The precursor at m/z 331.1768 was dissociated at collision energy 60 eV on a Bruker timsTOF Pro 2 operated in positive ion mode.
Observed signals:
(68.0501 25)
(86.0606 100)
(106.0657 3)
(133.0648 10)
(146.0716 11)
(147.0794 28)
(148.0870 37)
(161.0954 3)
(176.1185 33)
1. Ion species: [M+H]+
2. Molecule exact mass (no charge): 330.1692
3. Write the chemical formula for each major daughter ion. 176.1185 C10H14N3+, 148.0870 C8H10N3+, 146.0716 C8H8N3+, 86.0606 C4H8NO+, 68.0501 C4H6N+
4. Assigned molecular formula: C17H22N4O3
5. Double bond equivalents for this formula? 9
6. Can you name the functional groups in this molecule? amide; alcohol; benzene ring; pyrrolidine; imidazole
7. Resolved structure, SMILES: c1(C)ccc2c(c1)nc(NC(=O)C1CC(O)CN1C(C)=O)n2CC
8. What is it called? (2R,4R)-1-acetyl-N-(1-ethyl-5-methyl-1H-1,3-benzodiazol-2-yl)-4-hydroxypyrrolidine-2-carboxamide
